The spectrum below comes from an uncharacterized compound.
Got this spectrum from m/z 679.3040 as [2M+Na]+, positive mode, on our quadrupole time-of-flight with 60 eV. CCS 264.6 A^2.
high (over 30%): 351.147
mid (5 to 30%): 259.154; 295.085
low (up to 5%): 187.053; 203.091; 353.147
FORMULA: C14H24N4O3S
SMILES: Cc1cc(C(=O)NCCN2CCCS2(=O)=O)nn1C(C)(C)C
NAME: 1-tert-butyl-N-[2-(1,1-dioxo-1lambda6,2-thiazolidin-2-yl)ethyl]-5-methyl-1H-pyrazole-3-carboxamide
